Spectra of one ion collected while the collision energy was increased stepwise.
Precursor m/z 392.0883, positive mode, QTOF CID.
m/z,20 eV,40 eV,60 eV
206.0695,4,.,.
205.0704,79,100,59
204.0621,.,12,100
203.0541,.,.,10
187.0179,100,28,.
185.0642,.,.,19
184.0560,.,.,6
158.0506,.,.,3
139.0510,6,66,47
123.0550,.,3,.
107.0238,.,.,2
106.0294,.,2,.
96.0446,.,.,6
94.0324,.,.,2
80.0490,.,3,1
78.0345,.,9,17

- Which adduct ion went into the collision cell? [M+H]+
- Top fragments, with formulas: 204.0621 C12H8F2N+
- Elemental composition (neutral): C18H15F2N3O3S
- Which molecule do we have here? 4-({4',5-difluoro-[1,1'-biphenyl]-2-yl}sulfamoyl)-1-methyl-1H-pyrrole-2-carboxamide
- Suggested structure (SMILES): Cn1cc(S(=O)(=O)Nc2ccc(F)cc2-c2ccc(F)cc2)cc1C(N)=O
